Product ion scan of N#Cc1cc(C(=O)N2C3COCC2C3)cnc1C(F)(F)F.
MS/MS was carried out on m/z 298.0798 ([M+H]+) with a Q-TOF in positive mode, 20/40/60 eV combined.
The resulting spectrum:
ProductMz & Abundance & annotation \\
68.9955 & 7 & CF3+ \\
75.0051 & 3 &  \\
76.0188 & 7 &  \\
82.0661 & 10 & C5H8N+ \\
83.0495 & 18 & C5H7O+ \\
121.0205 & 8 &  \\
144.0058 & 6 & C6HF3N+ \\
151.0109 & 19 &  \\
171.0167 & 96 & C7H2F3N2+ \\
189.0276 & 4 & C7H4F3N2O+ \\
199.0121 & 100 & C8H2F3N2O+ \\
216.0386 & 6 & C8H5F3N3O+ \\
254.0538 & 15 & C11H7F3N3O+ \\
268.0697 & 3 & C12H9F3N3O+ \\
298.0805 & 28 & C13H11F3N3O2+ \\
CCS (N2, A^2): 168.5
